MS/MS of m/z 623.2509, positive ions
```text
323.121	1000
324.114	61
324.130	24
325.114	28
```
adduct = [2M+Na]+
formula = C17H20N2OS
instrument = Bruker timsTOF Pro 2
collision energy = stepped 20/40/60 eV
ccs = 238.8
